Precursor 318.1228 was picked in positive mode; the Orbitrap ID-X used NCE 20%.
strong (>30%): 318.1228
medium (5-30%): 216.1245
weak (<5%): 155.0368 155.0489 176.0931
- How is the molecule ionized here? [M+H]+
- Molecular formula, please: C14H16ClN7
- Which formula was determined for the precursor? C14H17ClN7+
- Note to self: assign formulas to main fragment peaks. 216.1245 C11H14N5+; 155.0368 C7H8ClN2+
- What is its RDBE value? 10
- Connectivity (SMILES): Cc1nc(N2CC(Cn3cc(Cl)cn3)C2)c2cnn(C)c2n1
